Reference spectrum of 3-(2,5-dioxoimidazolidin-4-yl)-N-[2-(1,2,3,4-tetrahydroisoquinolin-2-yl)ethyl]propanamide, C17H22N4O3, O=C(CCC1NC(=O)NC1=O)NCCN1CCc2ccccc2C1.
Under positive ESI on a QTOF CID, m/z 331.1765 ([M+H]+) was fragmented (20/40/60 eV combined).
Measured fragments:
strong (>30%): 198.0879 [C8H12N3O3+] 331.1774 [C17H23N4O3+]
medium (5-30%): 83.0606 [C4H7N2+] 98.0604 [C5H8NO+] 127.0871 [C6H11N2O+] 134.0966 [C9H12N+] 153.0665 [C7H9N2O2+] 160.1129 [C11H14N+] 181.0613 [C8H9N2O3+]
weak (<5%): 82.0292 [C4H4NO+] 84.0446 [C4H6NO+] 105.0702 [C8H9+] 109.0400 [C5H5N2O+] 117.0701 [C9H9+] 132.0813 [C9H10N+] 329.1616
